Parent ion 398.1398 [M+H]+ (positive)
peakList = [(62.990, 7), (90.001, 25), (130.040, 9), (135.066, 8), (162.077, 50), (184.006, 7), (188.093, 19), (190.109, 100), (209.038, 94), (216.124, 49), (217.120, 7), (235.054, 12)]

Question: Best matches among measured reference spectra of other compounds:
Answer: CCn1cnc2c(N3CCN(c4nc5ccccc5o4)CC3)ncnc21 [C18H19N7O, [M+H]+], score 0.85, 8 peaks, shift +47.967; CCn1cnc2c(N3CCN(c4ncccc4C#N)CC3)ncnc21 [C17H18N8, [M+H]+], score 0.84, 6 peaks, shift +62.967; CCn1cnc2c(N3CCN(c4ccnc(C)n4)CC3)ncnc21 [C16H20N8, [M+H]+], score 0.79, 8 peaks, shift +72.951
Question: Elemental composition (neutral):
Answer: C18H19N7O2S
Question: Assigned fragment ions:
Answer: 235.054 C11H11N2O2S+, 216.124 C11H14N5+, 209.038 C9H9N2O2S+, 190.109 C9H12N5+, 188.093 C9H10N5+, 162.077 C7H8N5+, 135.066 C6H7N4+, 130.040 C7H4N3+
Question: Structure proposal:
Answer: c12ncn(CC)c1ncnc2N1CCN(C2=NS(=O)(=O)c3ccccc32)CC1
Question: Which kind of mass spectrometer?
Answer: Orbitrap ID-X
Question: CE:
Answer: 60% (normalized)
